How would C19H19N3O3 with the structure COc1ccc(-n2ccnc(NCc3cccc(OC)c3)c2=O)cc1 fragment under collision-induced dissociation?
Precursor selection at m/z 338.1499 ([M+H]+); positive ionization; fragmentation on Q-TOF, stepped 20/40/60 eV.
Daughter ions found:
{65.0387: 22 "C5H5+", 77.0386: 90 "C6H5+", 78.0464: 59 "C6H6+", 91.0547: 310 "C7H7+", 106.0418: 36 "C5H4N3+", 121.0653: 999 "C8H9O+", 230.0926: 25 "C12H12N3O2+", 338.1505: 512 "C19H20N3O3+"}
